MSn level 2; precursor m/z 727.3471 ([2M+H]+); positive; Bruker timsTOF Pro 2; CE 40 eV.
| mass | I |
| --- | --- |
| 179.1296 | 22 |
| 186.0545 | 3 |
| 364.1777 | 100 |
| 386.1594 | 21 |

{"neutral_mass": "363.1695", "formula": "C20H21N5O2", "fragments": "364.1777 C20H22N5O2+, 179.1296 C9H15N4+", "groups": "amide, benzene ring, pyridine", "smiles": "O=C(Cc1cc2ccccc2[nH]c1=O)N1CCCN(c2cccnn2)CC1"}
